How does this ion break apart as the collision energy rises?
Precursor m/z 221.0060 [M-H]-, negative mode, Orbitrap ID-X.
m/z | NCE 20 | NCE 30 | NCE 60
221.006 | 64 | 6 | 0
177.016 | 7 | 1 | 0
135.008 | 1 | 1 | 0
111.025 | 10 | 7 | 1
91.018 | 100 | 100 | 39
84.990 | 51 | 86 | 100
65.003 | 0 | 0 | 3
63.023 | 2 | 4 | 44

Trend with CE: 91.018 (C6H3O-) dominant early, 84.990 (CF3O-) dominant late.
- Anyone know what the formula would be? C8H5F3O4
- Write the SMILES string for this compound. c1(OC(F)(F)F)cc(O)cc(C(=O)O)c1
- Identify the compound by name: 3-hydroxy-5-(trifluoromethoxy)benzoic acid
